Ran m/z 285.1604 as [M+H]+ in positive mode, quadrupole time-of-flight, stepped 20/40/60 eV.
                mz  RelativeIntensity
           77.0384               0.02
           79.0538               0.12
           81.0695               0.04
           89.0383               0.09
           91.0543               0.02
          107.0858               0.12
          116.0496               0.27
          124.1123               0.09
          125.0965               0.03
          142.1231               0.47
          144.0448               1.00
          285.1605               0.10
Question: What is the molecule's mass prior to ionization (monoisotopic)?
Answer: 284.1525
Question: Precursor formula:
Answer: C17H21N2O2+
Question: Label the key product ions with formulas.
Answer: 144.0448 C9H6NO+, 142.1231 C8H16NO+, 116.0496 C8H6N+
Question: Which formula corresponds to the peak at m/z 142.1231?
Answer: C8H16NO+
Question: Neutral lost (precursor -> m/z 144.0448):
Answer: C8H15NO
Question: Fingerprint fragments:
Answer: 77.0384 = phenyl
Question: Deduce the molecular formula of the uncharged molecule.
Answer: C17H20N2O2
Question: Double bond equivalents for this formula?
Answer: 9
Question: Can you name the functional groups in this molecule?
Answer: amide, alcohol, benzene ring, indole
Question: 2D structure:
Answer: O=C(NC1C2CCC(C2)C1CO)c1c[nH]c2ccccc12
